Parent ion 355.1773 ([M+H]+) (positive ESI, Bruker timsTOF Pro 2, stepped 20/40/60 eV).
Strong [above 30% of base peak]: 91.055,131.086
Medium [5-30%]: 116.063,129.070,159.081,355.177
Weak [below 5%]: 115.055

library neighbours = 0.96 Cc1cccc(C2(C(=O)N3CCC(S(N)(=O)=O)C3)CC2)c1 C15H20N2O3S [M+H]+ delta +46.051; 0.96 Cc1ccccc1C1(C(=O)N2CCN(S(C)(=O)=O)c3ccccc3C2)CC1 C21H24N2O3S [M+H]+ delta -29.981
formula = C19H22N4O3
smiles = N1(C(=O)C2(c3ccccc3C)CC2)CC2COCC2(c2nnc(N)o2)C1
